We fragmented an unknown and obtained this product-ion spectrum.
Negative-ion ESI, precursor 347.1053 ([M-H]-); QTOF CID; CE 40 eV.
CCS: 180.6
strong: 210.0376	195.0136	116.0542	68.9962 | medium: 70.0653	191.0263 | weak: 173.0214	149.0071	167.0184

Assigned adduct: [M-H]-. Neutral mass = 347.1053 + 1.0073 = 348.1126 Da.
Note: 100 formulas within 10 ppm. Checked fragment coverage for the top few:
C10H17FN8O3S -0.7 ppm, 99%
C15H19F3N2O2S +1.8 ppm, 100%
C13H16N8O2S +2.5 ppm, 100%
On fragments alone C15H19F3N2O2S and C13H16N8O2S are a draw. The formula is C15H19F3N2O2S (+1.8 ppm, RDBE 6).
Main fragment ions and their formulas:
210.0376 C10H6F2NO2-, loss of C5H12FNS
195.0136 C9H3F2NO2-, loss of C6H15FNS
173.0214 C8H4F3O-, loss of C7H14N2OS
116.0542 C5H10NS-, loss of C10H8F3NO2
70.0653 C4H8N-, loss of C11H10F3NO2S
68.9962 CF3-, loss of C14H18N2O2S
Interpreted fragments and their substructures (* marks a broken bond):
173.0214 *Oc1ccc(C(*)C(F)(F)F)cc1
116.0542 *N(C)C1CCSC1
68.9962 *C(F)(F)F
Spectrum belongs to 3-methyl-3-(thiolan-3-yl)-1-[2,2,2-trifluoro-1-(4-methoxyphenyl)ethyl]urea (C15H19F3N2O2S); structure given as COc1ccc(C(NC(=O)N(C)C2CCSC2)C(F)(F)F)cc1.
